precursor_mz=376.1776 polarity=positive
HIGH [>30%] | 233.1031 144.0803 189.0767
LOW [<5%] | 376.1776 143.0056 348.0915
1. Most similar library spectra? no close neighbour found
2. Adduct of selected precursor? [M+H]+
3. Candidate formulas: C17H30Cl2F3N (-1.1 ppm), C21H21N5O2 (+2.1 ppm), C17H29NO6S (-3.3 ppm); 36 CHNOPSFCl formulas within 5 ppm
4. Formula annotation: C21H21N5O2
5. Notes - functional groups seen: benzene ring, pyridine, indole, morpholine, pyrimidine
6. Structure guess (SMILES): c1cc2nc(N3CCOCC3)ncc2c(=O)n1CCc1c[nH]c2ccccc12
7. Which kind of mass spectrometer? Orbitrap ID-X
8. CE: NCE 45%
